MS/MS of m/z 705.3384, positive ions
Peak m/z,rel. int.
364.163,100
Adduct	[2M+Na]+
Formula	C19H23N3O3
Fragments	364.163 C19H23N3NaO3+
Instrument	Bruker timsTOF Pro 2
Collision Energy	40 eV
Ccs	244.8
